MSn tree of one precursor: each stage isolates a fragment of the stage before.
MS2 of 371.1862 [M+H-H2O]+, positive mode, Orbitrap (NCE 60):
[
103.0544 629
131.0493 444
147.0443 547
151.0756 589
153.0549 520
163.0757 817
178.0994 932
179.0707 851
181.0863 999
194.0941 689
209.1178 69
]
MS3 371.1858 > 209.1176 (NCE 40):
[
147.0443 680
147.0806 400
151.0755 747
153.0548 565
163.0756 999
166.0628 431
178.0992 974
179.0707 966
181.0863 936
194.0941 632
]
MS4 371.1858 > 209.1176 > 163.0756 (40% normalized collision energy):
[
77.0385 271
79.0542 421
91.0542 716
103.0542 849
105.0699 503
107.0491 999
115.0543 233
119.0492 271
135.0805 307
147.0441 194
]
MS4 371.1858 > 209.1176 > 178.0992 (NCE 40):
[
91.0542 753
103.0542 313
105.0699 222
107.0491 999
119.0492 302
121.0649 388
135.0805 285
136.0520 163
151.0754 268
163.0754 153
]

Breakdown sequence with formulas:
C22H27O5+ -(C10H10O2)-> C12H17O3+ -(C2H6O)-> C10H11O2+
C22H27O5+ -(C10H10O2)-> C12H17O3+ -(CH3O)-> C11H14O2+
FORMULA: C22H28O6
CLASS: Phenylpropanoids and polyketides / Cinnamyl alcohols
SMILES: COc1cc(C=CCO)ccc1OC(C)Cc1cc(OC)c(OC)c(OC)c1
